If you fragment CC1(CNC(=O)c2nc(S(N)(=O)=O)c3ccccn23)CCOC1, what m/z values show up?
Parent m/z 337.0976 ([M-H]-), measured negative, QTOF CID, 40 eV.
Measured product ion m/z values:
77.9663 : 45 <NO2S->
78.9738 : 2 <HNO2S->
103.9682 : 3
117.0454 : 100 <C7H5N2->
196.0189 : 11 <C7H6N3O2S->
